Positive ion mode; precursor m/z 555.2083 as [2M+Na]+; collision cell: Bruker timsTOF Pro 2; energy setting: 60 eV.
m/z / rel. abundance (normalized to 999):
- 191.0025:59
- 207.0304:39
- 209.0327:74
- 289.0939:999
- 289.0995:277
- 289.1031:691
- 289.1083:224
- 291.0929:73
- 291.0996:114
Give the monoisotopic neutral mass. 266.1089. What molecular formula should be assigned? C13H18N2O2S. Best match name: 1-(oxolane-3-carbonyl)-2-(1,3-thiazol-2-yl)piperidine. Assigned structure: O=C(C1CCOC1)N1CCCCC1c1nccs1.
